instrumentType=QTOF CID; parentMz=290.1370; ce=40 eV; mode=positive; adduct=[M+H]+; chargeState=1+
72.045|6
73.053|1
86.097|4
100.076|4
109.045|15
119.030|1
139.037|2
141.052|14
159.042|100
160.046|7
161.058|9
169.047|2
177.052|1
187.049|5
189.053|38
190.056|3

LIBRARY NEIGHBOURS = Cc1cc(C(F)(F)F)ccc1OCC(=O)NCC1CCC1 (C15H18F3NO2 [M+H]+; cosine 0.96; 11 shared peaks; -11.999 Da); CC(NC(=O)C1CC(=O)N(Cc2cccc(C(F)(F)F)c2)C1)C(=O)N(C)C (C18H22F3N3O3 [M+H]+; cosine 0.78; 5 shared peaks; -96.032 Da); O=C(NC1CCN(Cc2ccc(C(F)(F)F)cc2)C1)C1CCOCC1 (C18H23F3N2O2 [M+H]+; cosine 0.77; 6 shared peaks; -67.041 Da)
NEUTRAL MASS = 289.1290
CANDIDATE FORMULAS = C11H19F4NO3 (-1.3 ppm), C14H18F3NO2 (+2.6 ppm), C17H17F2NO (+6.6 ppm), C11H19N3O6 (+8.1 ppm); 24 CHNOPSFCl formulas within 10 ppm
FORMULA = C14H18F3NO2
PRECURSOR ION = C14H19F3NO2+
FRAGMENTS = 189.053 C9H8F3O+; 161.058 C8H8F3+; 159.042 C8H6F3+; 100.076 C5H10NO+; 86.097 C5H12N+; 72.045 C3H6NO+
RDBE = 5
SMILES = Cc1cc(C(F)(F)F)ccc1OCC(=O)NCC(C)C
